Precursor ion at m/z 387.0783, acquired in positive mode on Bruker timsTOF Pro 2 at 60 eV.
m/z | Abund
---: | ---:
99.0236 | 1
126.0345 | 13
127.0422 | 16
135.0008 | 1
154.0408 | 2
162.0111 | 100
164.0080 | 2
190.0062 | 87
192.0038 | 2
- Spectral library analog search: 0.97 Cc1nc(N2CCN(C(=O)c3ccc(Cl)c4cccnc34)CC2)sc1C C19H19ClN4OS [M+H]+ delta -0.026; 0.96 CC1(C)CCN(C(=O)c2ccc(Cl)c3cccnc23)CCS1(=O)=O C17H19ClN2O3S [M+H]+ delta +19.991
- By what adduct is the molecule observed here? [M+H]+
- Formula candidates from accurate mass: C19H16Cl2N4O (+2.3 ppm), C11H20Cl2F4N4S (-3.0 ppm), C22H11F5O (-5.1 ppm), C17H17F2O6P (-5.3 ppm); 201 CHNOPSFCl formulas within 10 ppm
- What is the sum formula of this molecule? C19H16Cl2N4O
- Precursor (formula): C19H17Cl2N4O+
- Canonical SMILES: O=C(c1ccc(Cl)c2cccnc12)N1CCN(c2ccncc2Cl)CC1
